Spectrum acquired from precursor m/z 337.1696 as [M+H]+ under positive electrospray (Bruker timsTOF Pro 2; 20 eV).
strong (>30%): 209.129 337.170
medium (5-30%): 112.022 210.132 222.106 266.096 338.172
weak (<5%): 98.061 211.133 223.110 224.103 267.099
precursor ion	C16H25N4O2S+
formula	C16H24N4O2S
rdbe	7
groups	amide; urea; piperidine; pyrrolidine; thiazole
smiles	Cc1csc(CNC(=O)C2CCCN(C(=O)N3CCCC3)C2)n1
name	N-[(4-methyl-1,3-thiazol-2-yl)methyl]-1-(pyrrolidine-1-carbonyl)piperidine-3-carboxamide
